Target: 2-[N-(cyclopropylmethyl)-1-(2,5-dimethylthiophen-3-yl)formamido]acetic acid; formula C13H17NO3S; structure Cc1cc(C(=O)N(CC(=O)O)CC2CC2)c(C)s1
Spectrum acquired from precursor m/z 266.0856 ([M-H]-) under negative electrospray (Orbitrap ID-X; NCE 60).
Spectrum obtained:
111.0269 100 C6H7S-
56.9799 9
136.0347 9
109.0114 7 C6H5S-
96.0033 5 C5H4S-
73.0112 4
98.0607 4 C5H8NO-
110.0190 3 C6H6S-
